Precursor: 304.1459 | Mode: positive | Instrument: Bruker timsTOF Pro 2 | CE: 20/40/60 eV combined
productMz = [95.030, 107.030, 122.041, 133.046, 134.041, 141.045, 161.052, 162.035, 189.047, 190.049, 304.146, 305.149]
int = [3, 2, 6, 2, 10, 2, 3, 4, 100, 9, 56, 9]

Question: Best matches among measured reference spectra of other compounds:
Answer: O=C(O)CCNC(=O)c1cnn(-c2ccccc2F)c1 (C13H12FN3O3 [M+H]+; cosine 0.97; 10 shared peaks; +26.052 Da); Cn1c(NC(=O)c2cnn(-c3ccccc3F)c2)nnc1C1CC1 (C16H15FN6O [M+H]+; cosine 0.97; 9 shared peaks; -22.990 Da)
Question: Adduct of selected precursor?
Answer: [M+H]+
Question: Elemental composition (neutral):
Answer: C16H18FN3O2
Question: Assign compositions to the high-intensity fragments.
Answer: 189.047 C10H6FN2O+
Question: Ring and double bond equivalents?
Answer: 9
Question: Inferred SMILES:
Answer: CC1(C)C(O)CCN1C(=O)c1cnn(-c2ccccc2F)c1
